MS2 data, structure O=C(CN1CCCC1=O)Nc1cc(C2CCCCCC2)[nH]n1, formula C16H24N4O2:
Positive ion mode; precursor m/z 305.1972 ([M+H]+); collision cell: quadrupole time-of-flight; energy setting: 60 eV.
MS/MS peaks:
strong (>30%): 70.065 98.061
medium (5-30%): 68.050 69.034 84.056 180.150
weak (<5%): 96.055
CCS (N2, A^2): 180.7
